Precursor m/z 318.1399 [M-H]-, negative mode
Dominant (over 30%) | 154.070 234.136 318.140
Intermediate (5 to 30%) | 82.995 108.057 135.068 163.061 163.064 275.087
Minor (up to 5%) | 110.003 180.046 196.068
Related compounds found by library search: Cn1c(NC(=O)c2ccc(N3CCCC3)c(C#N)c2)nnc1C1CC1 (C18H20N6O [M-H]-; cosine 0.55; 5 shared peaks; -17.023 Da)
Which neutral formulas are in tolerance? C15H27ClNO2P (+1.2 ppm), C15H21N5OS (+1.6 ppm), C14H26ClN3OS (-4.2 ppm); 31 CHNOPSFCl formulas within 10 ppm
Based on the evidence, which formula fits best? C15H21N5OS
Peak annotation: 275.087 C12H13N5OS-; 234.136 C11H16N5O-; 163.061 C7H7N4O-; 154.070 C8H12NS-; 135.068 C6H7N4-; 108.057 C5H6N3-; 82.995 C4H3S-
Suggested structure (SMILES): CC(C)C(NC(=O)NCc1nnc2n1CCC2)c1cccs1
Proper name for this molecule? 1-[2-methyl-1-(thiophen-2-yl)propyl]-3-({5H,6H,7H-pyrrolo[2,1-c][1,2,4]triazol-3-yl}methyl)urea
Instrument: Bruker timsTOF Pro 2
Which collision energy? stepped 20/40/60 eV
CCS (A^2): 175.3
